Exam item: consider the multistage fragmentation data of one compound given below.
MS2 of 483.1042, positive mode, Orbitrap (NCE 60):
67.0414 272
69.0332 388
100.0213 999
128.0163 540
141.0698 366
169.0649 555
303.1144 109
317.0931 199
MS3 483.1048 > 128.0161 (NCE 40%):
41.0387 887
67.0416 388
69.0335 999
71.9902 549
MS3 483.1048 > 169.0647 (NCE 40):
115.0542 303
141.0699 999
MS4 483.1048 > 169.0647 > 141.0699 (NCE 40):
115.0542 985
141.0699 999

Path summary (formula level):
C24H23N2O5S2+ -(C19H17NO4S)-> C5H6NOS+
C24H23N2O5S2+ -(C12H14N2O4S2)-> C12H9O+ -(CO)-> C11H9+
Q: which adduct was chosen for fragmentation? [M+H]+
Give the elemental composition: C24H22N2O5S2
Identify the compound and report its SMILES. CC(=Cc1ccccc1)C=C1SC(=S)N(CCCC(=O)Nc2ccc(C(=O)O)c(O)c2)C1=O
